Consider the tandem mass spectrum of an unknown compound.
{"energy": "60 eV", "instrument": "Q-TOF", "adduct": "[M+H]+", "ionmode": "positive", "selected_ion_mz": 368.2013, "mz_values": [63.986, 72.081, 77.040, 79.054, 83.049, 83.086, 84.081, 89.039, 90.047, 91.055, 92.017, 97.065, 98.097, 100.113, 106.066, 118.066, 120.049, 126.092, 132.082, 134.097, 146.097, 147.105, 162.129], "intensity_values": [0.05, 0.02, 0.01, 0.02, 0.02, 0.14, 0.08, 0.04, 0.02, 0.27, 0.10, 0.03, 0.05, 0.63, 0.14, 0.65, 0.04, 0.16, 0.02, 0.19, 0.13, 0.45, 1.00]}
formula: C18H29N3O3S
groups: sulfonamide; urea; benzene ring; piperidine
smiles: CCN(CC)S(=O)(=O)c1ccc(CNC(=O)N2CCC(C)CC2)cc1
